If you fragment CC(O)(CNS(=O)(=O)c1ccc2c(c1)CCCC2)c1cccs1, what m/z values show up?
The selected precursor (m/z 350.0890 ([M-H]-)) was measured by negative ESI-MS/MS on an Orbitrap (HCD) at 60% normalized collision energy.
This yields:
above 30% of base peak: 195.0475 [C10H11O2S-]	82.9954 [C4H3S-]
5-30%: 266.0845 [C13H16NO3S-]	210.0583 [C10H12NO2S-]	64.9696 [HO2S-]	63.9618 [O2S-]
below 5%: 147.0818	146.0973
